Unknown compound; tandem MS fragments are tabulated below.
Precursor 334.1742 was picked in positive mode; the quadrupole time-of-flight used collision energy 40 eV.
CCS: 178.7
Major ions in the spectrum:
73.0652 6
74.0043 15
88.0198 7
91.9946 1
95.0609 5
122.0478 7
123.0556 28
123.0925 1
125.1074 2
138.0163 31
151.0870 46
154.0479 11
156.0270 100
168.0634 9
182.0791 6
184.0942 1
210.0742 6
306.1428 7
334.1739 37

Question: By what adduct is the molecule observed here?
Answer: [M+H]+
Question: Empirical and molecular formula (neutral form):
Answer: C15H22F3N3O2
Question: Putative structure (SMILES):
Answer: CCn1nc(C)c(C(=O)N2CC(C(F)(F)F)OC(C)(C)C2)c1C
Question: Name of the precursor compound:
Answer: 4-(1-ethyl-3,5-dimethyl-1H-pyrazole-4-carbonyl)-2,2-dimethyl-6-(trifluoromethyl)morpholine
